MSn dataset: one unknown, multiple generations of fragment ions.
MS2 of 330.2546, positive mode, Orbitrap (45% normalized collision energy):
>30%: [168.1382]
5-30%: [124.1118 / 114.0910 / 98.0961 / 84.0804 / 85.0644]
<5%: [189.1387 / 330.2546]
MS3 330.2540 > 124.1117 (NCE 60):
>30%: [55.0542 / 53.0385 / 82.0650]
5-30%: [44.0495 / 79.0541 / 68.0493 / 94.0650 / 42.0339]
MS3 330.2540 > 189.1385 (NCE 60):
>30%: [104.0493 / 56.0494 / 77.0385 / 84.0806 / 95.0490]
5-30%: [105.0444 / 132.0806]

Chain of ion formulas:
C20H32N3O+ -(C12H18N2O)-> C8H14N+
C20H32N3O+ -(C8H15NO)-> C12H17N2+
So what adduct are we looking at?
[M+H]+
Best-fit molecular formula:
C20H31N3O
Any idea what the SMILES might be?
C1CN(C2CCN(CC3CCCO3)CC2)CCN1c1ccccc1
